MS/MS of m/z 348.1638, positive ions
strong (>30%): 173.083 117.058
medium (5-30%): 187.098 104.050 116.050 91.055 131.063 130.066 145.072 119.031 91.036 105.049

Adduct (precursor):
[M+H]+
Which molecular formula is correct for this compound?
C17H19F2N5O
Groups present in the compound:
amide; pyridine; piperazine; pyrazole
Compound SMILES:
O=C(C1CC1C(F)F)N1CCN(c2cc(-c3cccnc3)n[nH]2)CC1
Which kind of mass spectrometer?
Bruker timsTOF Pro 2
Energy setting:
60 eV
Collision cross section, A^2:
188.2
